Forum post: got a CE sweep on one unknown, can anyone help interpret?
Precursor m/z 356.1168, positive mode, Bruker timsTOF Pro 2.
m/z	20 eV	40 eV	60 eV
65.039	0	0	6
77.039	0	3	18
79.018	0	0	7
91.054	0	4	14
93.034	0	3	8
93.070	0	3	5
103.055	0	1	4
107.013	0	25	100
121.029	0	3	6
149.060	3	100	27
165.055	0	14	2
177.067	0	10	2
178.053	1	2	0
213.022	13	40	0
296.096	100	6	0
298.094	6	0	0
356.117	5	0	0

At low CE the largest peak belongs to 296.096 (C14H18NO4S+); by high CE, 107.013 (C6H3O2+) is largest.
ADDUCT	[M+H]+
FRAGMENTS	296.096 C14H18NO4S+, 213.022 C9H9O4S+, 149.060 C9H9O2+, 107.013 C6H3O2+, 91.054 C7H7+, 77.039 C6H5+
FORMULA	C16H21NO6S
SMILES	COC(=O)C1CCCCN1S(=O)(=O)c1ccc2c(c1)OCCCO2
